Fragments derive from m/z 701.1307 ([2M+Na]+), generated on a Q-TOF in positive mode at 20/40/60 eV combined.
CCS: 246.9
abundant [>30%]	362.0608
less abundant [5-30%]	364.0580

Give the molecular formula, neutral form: C14H17N3O3S2.
